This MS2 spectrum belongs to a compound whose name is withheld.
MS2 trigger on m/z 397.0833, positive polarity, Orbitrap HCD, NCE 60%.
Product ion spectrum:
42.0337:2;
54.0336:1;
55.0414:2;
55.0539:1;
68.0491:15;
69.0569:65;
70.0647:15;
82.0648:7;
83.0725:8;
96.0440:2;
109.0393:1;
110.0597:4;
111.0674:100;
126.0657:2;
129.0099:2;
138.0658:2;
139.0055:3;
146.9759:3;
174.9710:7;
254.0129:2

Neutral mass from [M+H]+: 397.0833 - 1.0073 = 396.0760 Da.
Searched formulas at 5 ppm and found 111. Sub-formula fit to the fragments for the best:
C11H15F2N6O6P +0.4 ppm, 100%
C10H18Cl2N10OS -0.7 ppm, 100%
C17H18Cl2N4O3 +1.1 ppm, 100%
C16H18ClN4O4P +1.5 ppm, 100%
Coverage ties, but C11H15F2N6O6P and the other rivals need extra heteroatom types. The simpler C17H18Cl2N4O3 is right (+1.1 ppm; RDBE 10).
Formulas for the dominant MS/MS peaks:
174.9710 C7H5Cl2O+, loss of C10H14N4O2
146.9759 C6H5Cl2+, loss of C11H14N4O3
110.0597 C6H8NO+, loss of C11H11Cl2N3O2
83.0725 C5H9N+, loss of C12H10Cl2N3O3
82.0648 C5H8N+, loss of C12H11Cl2N3O3
70.0647 C4H8N+, loss of C13H11Cl2N3O3; pyrrolinium (proline/pyrrolidine immonium)
69.0569 C4H7N+, loss of C13H12Cl2N3O3
68.0491 C4H6N+, loss of C13H13Cl2N3O3
Substructures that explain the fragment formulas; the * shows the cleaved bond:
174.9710 *COc1ccc(Cl)cc1Cl
146.9759 *c1ccc(Cl)cc1Cl
110.0597 *CC(=O)N1CCC(*)C1
70.0647 *C1CCN(*)C1
Taken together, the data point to CC(=O)Nc1cnn(C2CCN(C(=O)COc3ccc(Cl)cc3Cl)C2)c1 (C17H18Cl2N4O3).
